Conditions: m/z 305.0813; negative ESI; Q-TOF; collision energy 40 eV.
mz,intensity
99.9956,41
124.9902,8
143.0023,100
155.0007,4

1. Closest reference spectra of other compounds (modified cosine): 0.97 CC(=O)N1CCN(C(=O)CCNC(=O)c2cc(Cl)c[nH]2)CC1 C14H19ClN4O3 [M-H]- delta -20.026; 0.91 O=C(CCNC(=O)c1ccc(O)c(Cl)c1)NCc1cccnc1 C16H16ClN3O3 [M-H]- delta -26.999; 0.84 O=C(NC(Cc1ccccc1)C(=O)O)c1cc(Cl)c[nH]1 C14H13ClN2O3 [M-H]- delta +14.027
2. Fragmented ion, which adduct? [M-H]-
3. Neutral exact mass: 306.0884
4. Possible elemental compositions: C14H15ClN4O2 (+0.7 ppm), C11H19Cl2F3N2 (+2.7 ppm), C9H16Cl2N8 (+3.5 ppm), C16H15FO5 (-5.8 ppm); 66 CHNOPSFCl formulas within 10 ppm
5. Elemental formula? C14H15ClN4O2
6. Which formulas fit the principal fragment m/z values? 155.0007 C6H4ClN2O-; 143.0023 C5H4ClN2O-; 124.9902 C5H2ClN2-; 99.9956 C4H3ClN-
7. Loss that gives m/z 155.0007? C8H10N2O
8. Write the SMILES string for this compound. C(CNC(=O)c1cc(Cl)c[nH]1)C(=O)NCc1ccccn1
